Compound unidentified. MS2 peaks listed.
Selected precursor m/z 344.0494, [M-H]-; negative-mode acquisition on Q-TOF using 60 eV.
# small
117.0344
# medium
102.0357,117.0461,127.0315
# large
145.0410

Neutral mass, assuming [M-H]-: 344.0494 + 1.0073 = 345.0567 Da.
Taking C16H9F2N3O4 from the 107 candidates at 10 ppm (+1.6 ppm error, RDBE 13).
Top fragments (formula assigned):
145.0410 C8H5N2O-, loss of C8H3F2NO3
117.0461 C7H5N2-, loss of C9H3F2NO4
Here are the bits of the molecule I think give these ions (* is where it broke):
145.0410 *c1n[nH]c(=O)c2ccccc12
Name: N-(2,2-difluoro-1,3-dioxaindan-5-yl)-4-oxo-3,4-dihydrophthalazine-1-carboxamide; Formula: C16H9F2N3O4; SMILES: O1c2cc(NC(=O)c3n[nH]c(=O)c4ccccc34)ccc2OC1(F)F
